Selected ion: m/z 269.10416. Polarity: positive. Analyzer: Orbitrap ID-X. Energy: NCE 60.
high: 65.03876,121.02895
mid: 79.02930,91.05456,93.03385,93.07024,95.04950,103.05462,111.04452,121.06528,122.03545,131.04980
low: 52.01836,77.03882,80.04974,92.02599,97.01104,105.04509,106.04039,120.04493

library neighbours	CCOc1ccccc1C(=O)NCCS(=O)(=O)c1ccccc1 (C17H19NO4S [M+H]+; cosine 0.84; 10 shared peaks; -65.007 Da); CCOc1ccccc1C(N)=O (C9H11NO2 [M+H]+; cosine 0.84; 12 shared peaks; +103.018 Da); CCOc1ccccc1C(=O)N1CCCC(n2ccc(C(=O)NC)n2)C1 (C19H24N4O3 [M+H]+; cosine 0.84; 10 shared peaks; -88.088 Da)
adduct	[M+H]+
candidate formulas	C12H17N2O3P (-3.0 ppm), C14H12N4O2 (+3.2 ppm), C13H17ClN2O2 (-3.6 ppm), C10H20O6S (-4.4 ppm); 11 CHNOPSFCl formulas within 5 ppm
formula	C14H12N4O2
groups	benzene ring; pyrimidine
smiles	CCOc1ccccc1-c1nc(-c2ccncn2)no1
